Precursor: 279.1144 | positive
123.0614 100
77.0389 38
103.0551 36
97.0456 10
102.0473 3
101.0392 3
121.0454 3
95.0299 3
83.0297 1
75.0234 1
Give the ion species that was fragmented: [M+H]+
Chemical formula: C14H15FN2O3
Which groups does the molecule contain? carboxylic acid; tertiary amine; benzene ring; aryl fluoride
SMILES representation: Cc1ccc(F)c(CN(C)Cc2nc(C(=O)O)co2)c1
Which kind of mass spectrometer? Bruker timsTOF Pro 2
Collision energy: 60 eV
Collision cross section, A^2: 162.1
